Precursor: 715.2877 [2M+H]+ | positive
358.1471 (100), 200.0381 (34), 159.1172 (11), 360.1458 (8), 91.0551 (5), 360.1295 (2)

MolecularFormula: C20H23NO3S. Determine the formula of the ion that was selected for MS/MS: C40H47N2O6S2+. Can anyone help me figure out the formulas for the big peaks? 358.1471 C20H24NO3S+, 200.0381 C8H10NO3S+, 159.1172 C12H15+, 91.0551 C7H7+. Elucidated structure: CS(=O)(=O)c1cccc(C(=O)NCC2(c3ccccc3)CCCC2)c1. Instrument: Bruker timsTOF Pro 2. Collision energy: 40 eV. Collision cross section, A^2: 266.8.
